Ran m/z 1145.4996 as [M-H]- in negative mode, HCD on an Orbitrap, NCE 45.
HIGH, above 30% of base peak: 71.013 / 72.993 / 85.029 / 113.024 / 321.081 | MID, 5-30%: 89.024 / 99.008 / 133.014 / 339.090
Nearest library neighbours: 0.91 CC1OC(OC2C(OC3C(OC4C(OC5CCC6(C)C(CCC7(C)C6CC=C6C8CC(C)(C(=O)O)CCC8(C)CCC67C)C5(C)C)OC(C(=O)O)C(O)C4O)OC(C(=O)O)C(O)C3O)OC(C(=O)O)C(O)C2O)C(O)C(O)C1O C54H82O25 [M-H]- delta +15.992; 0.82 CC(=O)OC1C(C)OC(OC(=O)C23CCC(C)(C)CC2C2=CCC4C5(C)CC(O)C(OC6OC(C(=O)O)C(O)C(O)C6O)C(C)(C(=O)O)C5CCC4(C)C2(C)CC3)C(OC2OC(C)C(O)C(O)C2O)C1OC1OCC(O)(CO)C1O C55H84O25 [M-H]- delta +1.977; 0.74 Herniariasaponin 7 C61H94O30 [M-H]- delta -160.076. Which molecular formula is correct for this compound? C54H82O26. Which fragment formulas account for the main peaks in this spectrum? 321.081 C12H17O10-; 113.024 C5H5O3-; 72.993 C2HO3-. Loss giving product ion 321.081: C42H64O16. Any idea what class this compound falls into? Lipids and lipid-like molecules > Prenol lipids > Terpene glycosides. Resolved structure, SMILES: CC1OC(OC2C(OC3C(OC4C(OC5CCC6(C)C(CCC7(C)C6CC=C6C8CC(C)(C(=O)O)CCC8(C)CCC67C)C5(C)CO)OC(C(=O)O)C(O)C4O)OC(C(=O)O)C(O)C3O)OC(C(=O)O)C(O)C2O)C(O)C(O)C1O.
